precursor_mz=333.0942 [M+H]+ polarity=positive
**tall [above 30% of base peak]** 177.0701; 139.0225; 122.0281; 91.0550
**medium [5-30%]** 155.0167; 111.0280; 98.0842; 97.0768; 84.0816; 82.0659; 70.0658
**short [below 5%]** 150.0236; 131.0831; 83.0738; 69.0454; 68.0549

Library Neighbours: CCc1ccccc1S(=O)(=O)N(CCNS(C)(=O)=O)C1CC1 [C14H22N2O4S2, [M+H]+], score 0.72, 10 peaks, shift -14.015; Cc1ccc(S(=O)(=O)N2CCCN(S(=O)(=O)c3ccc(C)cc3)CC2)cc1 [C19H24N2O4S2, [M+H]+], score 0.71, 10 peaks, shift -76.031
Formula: C13H20N2O4S2
Fragments: 139.0225 C7H7OS+, 122.0281 C3H8NO2S+, 91.0550 C7H7+
Rdbe: 5
Groups: sulfonamide; benzene ring
Smiles: Cc1ccc(S(=O)(=O)N(CCNS(C)(=O)=O)C2CC2)cc1
Instrument: Bruker timsTOF Pro 2
Collision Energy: 40 eV
Ccs: 166.3
